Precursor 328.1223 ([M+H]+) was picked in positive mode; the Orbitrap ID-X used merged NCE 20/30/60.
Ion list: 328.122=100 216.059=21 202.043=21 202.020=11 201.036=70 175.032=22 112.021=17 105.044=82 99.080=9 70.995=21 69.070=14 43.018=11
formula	C16H17N5OS
smiles	CCC1(Cn2cc(-c3csc(-c4ccccn4)n3)nn2)COC1
